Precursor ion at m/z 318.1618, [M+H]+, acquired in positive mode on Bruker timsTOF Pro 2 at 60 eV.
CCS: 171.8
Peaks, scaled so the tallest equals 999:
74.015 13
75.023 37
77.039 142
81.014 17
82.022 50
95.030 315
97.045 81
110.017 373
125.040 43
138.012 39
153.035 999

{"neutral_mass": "317.1540", "fragments": "153.035 C8H6FO2+, 95.030 C6H4F+, 77.039 C6H5+", "formula": "C17H20FN3O2", "smiles": "COc1ccc(C(=O)N2CCCC(n3cc(C)cn3)C2)c(F)c1", "name": "1-(2-fluoro-4-methoxybenzoyl)-3-(4-methyl-1H-pyrazol-1-yl)piperidine"}
